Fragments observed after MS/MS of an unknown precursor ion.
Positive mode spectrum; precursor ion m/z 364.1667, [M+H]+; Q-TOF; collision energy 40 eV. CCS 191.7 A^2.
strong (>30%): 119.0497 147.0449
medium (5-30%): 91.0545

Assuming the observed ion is [M+H]+, M is 364.1667 - 1.0073 = 363.1594 Da.
10 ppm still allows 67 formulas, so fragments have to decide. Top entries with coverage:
C18H22FN3O4 0.0 ppm, 100%
C14H21N9OS +1.2 ppm, 100%
C19H26NO4P -1.4 ppm, 100%
C20H26ClNO3 -1.9 ppm, 100%
C21H21N3O3 +3.1 ppm, 100%
Parsimony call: C21H21N3O3 (+3.1 ppm, RDBE 13) beats C18H22FN3O4, which covers the fragments equally but needs more heteroatom kinds.
Going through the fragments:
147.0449 C9H7O2+, loss of C12H15N3O
119.0497 C8H7O+, loss of C13H15N3O2
91.0545 C7H7+, loss of C14H15N3O3; benzyl/tropylium
Here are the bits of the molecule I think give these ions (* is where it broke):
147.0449 *C(=O)c1ccc2c(c1)COC2
119.0497 *c1ccc2c(c1)COC2
Hence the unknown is CC(C)N(Cc1nc2ccccc2c(=O)[nH]1)C(=O)c1ccc2c(c1)COC2, corresponding to C21H21N3O3.
